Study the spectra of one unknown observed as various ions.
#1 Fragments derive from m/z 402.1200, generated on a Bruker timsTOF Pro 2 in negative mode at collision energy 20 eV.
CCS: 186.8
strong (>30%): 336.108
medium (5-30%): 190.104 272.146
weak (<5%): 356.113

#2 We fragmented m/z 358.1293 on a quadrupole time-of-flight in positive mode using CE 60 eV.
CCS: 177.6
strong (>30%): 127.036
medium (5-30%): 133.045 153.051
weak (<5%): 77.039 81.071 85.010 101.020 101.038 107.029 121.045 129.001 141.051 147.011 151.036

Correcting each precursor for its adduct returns 357.1218 from 402.1200 as [M+HCOO]-; 357.1220 from 358.1293 as [M+H]+.
Q: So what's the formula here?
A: C17H21F2NO3S
Q: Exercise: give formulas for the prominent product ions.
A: from the [M+HCOO]- precursor, 336.108 C17H19FNO3S-, 272.146 C17H19FNO-, 190.104 C12H13FN-
Q: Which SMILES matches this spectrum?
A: O=C(NCC1(c2c(F)cccc2F)CCCC1)C1CCS(=O)(=O)C1
